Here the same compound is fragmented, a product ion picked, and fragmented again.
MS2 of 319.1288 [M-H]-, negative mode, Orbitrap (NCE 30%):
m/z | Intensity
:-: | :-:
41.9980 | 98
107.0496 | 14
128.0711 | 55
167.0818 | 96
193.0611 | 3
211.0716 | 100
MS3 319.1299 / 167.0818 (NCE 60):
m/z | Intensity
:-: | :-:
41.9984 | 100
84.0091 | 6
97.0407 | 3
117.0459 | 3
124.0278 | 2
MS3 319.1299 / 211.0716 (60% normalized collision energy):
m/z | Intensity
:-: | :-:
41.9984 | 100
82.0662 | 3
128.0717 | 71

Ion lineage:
C16H19N2O5-, minus C8H8O3 gives C8H11N2O2-
C16H19N2O5-, minus C7H8O gives C9H11N2O4-
Based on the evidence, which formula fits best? C16H20N2O5. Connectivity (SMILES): CC1(C(=O)O)CCCN1C(=O)CNC(=O)OCc1ccccc1.
